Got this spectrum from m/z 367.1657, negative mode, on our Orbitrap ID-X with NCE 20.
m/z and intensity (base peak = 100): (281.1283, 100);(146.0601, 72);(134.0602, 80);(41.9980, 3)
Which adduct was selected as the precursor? [M-H]-. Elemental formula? C21H24N2O4. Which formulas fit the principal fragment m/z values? 281.1283 C17H17N2O2-; 146.0601 C9H8NO-; 134.0602 C8H8NO-; 41.9980 CNO-. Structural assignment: COC(=O)CCNC(=O)C(Cc1ccccc1)NC(=O)c1ccc(C)cc1.
